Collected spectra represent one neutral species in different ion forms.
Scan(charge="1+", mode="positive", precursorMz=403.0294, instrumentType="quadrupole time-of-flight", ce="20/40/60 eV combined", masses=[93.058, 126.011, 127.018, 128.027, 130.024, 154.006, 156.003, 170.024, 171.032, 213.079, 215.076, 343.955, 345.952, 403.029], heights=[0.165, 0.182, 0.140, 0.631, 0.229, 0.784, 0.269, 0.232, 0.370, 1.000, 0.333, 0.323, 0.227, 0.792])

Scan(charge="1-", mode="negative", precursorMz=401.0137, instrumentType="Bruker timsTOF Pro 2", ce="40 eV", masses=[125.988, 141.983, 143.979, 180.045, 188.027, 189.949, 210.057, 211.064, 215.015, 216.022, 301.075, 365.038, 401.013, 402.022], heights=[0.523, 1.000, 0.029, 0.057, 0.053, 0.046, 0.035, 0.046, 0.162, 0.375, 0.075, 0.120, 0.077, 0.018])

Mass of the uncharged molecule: 402.0221 from 403.0294 as [M+H]+; 402.0210 from 401.0137 as [M-H]-.
Q: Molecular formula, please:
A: C16H16Cl2N2O4S
Q: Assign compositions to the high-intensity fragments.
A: from the [M+H]+ precursor, 343.955 C13H8Cl2NO4S+; 213.079 C10H14ClN2O+; 171.032 C7H8ClN2O+; 154.006 C7H5ClNO+; 128.027 C6H7ClN+
Q: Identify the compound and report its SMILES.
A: N(c1cc(C(=O)NC(C)C)ccc1Cl)S(=O)(=O)c1cccc(Cl)c1O
